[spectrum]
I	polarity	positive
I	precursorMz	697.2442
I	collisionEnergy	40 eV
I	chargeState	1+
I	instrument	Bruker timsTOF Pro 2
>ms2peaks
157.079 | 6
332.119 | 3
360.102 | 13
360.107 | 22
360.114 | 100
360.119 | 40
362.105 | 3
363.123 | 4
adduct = [2M+Na]+
formula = C16H20FN3O2S
